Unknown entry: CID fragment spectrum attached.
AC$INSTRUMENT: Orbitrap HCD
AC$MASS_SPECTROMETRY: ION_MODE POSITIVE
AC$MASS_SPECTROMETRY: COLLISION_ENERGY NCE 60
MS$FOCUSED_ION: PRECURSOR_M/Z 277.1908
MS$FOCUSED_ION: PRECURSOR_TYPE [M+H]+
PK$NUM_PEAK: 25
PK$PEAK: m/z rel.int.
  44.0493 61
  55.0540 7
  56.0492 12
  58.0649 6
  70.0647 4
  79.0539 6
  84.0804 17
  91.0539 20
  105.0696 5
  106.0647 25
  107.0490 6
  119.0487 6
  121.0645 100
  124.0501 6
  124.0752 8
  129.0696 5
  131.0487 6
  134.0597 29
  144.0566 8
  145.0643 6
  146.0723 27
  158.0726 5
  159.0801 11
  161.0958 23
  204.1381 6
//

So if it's [M+H]+, the molecule itself is 277.1908 - 1.0073 = 276.1835 Da.
4 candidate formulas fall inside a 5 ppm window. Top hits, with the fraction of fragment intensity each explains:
C16H24N2O2 -0.9 ppm, 98%
C11H25ClN6 +2.2 ppm, 79%
C9H21FN8O +4.7 ppm, 51%
Discriminating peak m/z 131.0487: C16H24N2O2 explains as C9H7O+; C11H25ClN6 has no candidate.
Note: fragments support C16H24N2O2 best. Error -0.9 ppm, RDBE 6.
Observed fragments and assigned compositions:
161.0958 C11H13O+, loss of C5H12N2O
146.0723 C10H10O+, loss of C6H15N2O
134.0597 C8H8NO+, loss of C8H17NO
121.0645 C8H9O+, loss of C8H16N2O
106.0647 C7H8N+, loss of C9H17NO2
91.0539 C7H7+, loss of C9H18N2O2; benzyl/tropylium
44.0493 C2H6N+, loss of C14H19NO2
Solution: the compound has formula C16H24N2O2 and SMILES COc1ccc(C2C(CNC(C)=O)CCCN2C)cc1.
